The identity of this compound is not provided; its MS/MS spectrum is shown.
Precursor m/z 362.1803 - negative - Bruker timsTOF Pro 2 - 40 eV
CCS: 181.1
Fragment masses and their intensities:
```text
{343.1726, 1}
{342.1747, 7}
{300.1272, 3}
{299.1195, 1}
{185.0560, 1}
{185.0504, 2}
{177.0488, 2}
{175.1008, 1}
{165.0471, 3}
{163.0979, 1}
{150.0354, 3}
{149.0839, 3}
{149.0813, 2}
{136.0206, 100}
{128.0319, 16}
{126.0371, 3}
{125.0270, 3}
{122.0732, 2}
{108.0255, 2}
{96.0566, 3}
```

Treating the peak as [M-H]- leaves a neutral of 362.1803 + 1.0073 = 363.1876 Da.
Mass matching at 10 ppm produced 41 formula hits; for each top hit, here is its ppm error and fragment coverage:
C18H23F2N5O +1.4 ppm, 98%
C15H24F3N5O2 -1.7 ppm, 96%
C13H26FN7O2S +6.3 ppm, 97%
Fragment-based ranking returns C18H23F2N5O; error = +1.4 ppm, RDBE = 9.
Major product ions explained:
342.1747 C18H21FN5O-, loss of hydrogen fluoride (FH)
300.1272 C15H15FN5O-, loss of C3H7F
136.0206 C7H3FNO-, loss of C11H19FN4
128.0319 C6H4F2N-, loss of C12H18N4O
96.0566 C4H6N3-, loss of C14H16F2N2O
Rough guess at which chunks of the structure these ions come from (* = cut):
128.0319 *Nc1cc(F)ccc1F
The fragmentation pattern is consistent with O=C(CN1CCCC(c2nncn2C(C)C)C1)Nc1cc(F)ccc1F, formula C18H23F2N5O.
